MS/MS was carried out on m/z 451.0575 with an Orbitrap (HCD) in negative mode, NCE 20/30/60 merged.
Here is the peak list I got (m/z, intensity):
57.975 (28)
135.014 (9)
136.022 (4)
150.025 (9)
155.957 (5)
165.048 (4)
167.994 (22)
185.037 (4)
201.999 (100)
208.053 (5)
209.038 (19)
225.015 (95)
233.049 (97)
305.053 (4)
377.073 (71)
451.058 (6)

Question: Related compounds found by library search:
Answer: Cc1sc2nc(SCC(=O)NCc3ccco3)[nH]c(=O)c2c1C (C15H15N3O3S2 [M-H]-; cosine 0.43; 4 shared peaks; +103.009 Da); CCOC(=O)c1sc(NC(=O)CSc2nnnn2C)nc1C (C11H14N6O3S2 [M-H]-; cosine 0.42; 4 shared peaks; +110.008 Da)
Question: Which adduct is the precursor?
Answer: [M-H]-
Question: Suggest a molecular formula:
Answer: C18H20N4O4S3
Question: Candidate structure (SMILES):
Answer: CCOC(=O)Cc1csc(NC(=O)CSc2nc3sc(C)c(C)c3c(=O)n2C)n1
